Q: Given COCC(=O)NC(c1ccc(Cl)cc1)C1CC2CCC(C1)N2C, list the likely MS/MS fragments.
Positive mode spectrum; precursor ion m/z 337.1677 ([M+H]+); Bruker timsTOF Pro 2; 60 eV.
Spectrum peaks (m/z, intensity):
# high
125.016
# mid
82.066 128.062 149.016 108.081 248.121 115.055
# low
96.082
Ion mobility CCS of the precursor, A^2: 183.0
